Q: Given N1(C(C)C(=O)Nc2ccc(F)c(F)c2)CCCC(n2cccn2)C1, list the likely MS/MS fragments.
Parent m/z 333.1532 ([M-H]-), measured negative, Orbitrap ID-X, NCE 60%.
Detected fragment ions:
strong (>30%): 67.0299 [C3H3N2-]
medium (5-30%): 128.0318 [C6H4F2N-] 182.0425 [C9H6F2NO-]
